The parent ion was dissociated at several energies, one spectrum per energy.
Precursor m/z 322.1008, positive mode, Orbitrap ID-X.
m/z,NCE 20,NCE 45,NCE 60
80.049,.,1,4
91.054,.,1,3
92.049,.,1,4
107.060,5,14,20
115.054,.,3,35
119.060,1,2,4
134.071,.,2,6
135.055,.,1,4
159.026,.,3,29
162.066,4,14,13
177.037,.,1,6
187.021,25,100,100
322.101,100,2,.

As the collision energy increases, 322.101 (C18H16N3OS+) gives way to 187.021 (C11H7OS+) as the dominant ion.
- Determine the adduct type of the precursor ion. [M+H]+
- Which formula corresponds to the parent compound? C18H15N3OS
- Compound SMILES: O=C(c1ccc(-c2ccsc2)cc1)N1CCc2ncncc2C1
